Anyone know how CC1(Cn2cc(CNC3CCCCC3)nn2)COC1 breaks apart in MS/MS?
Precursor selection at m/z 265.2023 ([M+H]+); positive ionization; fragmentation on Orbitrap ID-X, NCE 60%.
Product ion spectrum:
m/z,Intensität,Zuordnung
41.038,28,C3H5+
42.034,19,C2H4N+
43.018,35,C2H3O+
54.034,25,C3H4N+
55.054,79,C4H7+
66.034,59,
68.049,100,C4H6N+
70.065,38,C4H8N+
79.054,19,C6H7+
81.070,17,C6H9+
93.057,19,
142.122,49,
150.102,18,C8H12N3+
